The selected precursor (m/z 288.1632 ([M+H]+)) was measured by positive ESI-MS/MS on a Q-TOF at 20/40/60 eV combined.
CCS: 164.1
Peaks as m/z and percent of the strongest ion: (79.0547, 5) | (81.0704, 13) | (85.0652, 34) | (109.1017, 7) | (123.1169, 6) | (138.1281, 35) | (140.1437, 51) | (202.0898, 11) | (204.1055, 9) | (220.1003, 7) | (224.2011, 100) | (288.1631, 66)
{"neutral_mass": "287.1555", "candidate_formulas": "C12H19F2N5O (+0.5 ppm), C14H25NO3S (+1.4 ppm), C14H23ClFN3 (-1.8 ppm), C11H23F2NO5 (+5.2 ppm); 12 CHNOPSFCl formulas within 10 ppm", "formula": "C14H25NO3S", "smiles": "CC1CCC2(CCN(S(=O)(=O)C3CCOC3C)C2)C1", "name": "7-methyl-2-[(2-methyloxolan-3-yl)sulfonyl]-2-azaspiro[4.4]nonane"}
